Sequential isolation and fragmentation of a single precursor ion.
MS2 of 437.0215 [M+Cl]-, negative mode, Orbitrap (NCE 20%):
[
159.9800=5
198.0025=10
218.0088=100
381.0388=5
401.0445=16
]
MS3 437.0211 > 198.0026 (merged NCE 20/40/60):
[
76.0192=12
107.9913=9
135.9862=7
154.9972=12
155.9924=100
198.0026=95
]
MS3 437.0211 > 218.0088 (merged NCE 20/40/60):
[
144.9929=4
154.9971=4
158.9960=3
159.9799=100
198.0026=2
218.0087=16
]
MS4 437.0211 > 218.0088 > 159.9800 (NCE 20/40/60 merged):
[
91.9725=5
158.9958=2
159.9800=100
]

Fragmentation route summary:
C16H16ClF2N2O4S2- -(C8H11ClFNO2S)-> C8H5FNO2S-
C16H16ClF2N2O4S2- -(C8H10ClNO2S)-> C8H6F2NO2S- -(C2H4NO)-> C6H2F2OS-
Assigned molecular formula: C16H16F2N2O4S2. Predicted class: Benzene and substituted derivatives / Benzenesulfonamides. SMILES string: NC(=O)COc1c(F)cc(SCCNS(=O)(=O)c2ccccc2)cc1F. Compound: PEPA.
